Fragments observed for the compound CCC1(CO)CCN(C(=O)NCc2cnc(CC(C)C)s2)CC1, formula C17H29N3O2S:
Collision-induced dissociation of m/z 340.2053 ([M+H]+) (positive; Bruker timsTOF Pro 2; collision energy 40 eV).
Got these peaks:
peaks = [
    (112.0222, 0.06, "C5H6NS+"),
    (126.1284, 0.03, "C8H16N+"),
    (142.0693, 0.06, "C7H12NS+"),
    (144.1395, 0.05, "C8H18NO+"),
    (154.0206, 0.06, "C6H6N2OS+"),
    (154.0694, 0.03, "C8H12NS+"),
    (155.0282, 0.04, "C6H7N2OS+"),
    (170.1188, 0.04, "C9H16NO2+"),
    (197.0751, 1.00, "C9H13N2OS+")
]
CCS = 190.7
